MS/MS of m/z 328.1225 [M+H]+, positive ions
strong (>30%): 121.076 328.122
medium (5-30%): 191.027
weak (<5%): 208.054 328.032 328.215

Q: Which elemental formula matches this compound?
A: C16H17N5OS
Q: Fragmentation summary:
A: 191.027 C9H7N2OS+, 121.076 C7H9N2+
Q: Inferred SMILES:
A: Cc1nc(-n2cccc2)sc1C(=O)NC1CCn2nccc2C1
Q: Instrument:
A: Orbitrap ID-X
Q: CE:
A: 15% (normalized)
